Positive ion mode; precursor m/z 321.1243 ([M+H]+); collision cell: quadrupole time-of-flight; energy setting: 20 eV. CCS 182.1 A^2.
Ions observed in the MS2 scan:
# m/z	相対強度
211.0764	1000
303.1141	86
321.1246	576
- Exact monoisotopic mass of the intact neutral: 320.1161
- Based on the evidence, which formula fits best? C19H16N2O3
- Parent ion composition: C19H17N2O3+
- Top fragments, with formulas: 303.1141 C19H15N2O2+; 211.0764 C14H11O2+
- Connectivity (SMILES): N(C(=O)c1ccc(OC)c(-c2ccccc2)c1)c1ncccc1O
